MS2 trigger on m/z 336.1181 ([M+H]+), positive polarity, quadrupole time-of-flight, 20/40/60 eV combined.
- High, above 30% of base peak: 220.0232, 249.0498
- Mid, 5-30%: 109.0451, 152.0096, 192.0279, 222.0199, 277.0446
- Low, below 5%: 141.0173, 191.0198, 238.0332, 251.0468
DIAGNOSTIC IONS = 109.0451 = fluorobenzyl
FORMULA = C16H18FN3O2S
GROUPS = amide, benzene ring, thiazole, aryl fluoride
SMILES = CC(C)NC(=O)CNC(=O)c1csc(Cc2ccccc2F)n1
